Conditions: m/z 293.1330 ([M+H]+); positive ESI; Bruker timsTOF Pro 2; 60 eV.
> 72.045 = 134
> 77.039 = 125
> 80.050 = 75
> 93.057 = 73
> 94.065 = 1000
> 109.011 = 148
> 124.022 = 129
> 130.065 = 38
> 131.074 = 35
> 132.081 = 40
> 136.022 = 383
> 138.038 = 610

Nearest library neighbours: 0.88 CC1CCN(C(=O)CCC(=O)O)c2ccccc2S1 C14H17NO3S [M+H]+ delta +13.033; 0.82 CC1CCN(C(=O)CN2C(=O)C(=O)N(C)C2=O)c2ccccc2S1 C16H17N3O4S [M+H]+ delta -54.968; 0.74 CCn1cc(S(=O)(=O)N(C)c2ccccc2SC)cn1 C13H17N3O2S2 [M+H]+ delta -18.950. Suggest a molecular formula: C15H20N2O2S. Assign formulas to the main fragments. 138.038 C7H8NS+; 136.022 C7H6NS+; 94.065 C6H8N+. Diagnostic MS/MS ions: 77.039 = phenyl. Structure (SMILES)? c1cccc2c1SC(C)CCN2C(=O)CCNC(C)=O.
